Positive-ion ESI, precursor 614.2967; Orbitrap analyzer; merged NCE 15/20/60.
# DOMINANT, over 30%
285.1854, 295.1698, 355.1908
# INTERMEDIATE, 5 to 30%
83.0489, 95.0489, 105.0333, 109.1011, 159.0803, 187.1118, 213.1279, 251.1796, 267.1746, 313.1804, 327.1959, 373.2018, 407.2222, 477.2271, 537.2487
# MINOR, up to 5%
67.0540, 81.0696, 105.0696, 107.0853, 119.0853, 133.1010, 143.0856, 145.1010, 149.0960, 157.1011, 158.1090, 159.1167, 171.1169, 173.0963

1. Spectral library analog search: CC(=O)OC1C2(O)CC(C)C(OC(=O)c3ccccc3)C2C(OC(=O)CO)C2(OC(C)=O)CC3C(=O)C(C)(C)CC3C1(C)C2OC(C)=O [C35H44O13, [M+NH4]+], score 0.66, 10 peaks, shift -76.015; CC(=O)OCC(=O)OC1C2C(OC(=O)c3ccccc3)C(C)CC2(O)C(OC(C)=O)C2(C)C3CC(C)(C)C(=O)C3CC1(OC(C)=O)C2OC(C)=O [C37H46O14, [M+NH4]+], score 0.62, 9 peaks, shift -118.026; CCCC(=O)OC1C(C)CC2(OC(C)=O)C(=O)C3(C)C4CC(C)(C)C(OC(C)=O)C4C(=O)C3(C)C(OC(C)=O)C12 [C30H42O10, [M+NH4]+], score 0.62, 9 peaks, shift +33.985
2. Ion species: [M+NH4]+
3. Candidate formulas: C33H40O10 (+1.2 ppm), C33H42FN2O3PS (-1.5 ppm), C25H42ClF5N2O6 (-3.8 ppm), C30H40N6O3S2 (+4.3 ppm); 281 CHNOPSFCl formulas within 5 ppm
4. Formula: C33H40O10
5. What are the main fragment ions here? 477.2271 C29H33O6+; 355.1908 C22H27O4+; 105.0333 C7H5O+
6. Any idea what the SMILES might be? O=C1C=C(C)C(OC(C)=O)C2C(OC(=O)c3ccccc3)C(C)CC2(OC(C)=O)C(=O)C(C)C=CC(C)(C)C1OC(C)=O
